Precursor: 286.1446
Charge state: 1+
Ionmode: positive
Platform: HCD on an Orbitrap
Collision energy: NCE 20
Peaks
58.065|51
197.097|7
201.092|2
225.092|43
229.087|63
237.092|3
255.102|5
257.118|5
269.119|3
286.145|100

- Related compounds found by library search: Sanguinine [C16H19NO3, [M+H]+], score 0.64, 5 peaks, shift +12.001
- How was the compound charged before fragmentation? [M+H]+
- So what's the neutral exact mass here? 285.1365
- Top-ranked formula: C17H19NO3
- Peak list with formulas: 257.118 C16H17O3+, 229.087 C14H13O3+, 225.092 C15H13O2+, 197.097 C14H13O+, 58.065 C3H8N+
- Metabolite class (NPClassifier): Alkaloids / Tyrosine alkaloids / Amarylidaceae alkaloids
- What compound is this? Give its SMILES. COc1ccc2c3c1OC1CC(=O)C=CC31CCN(C)C2
- Identify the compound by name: Galanthaminone
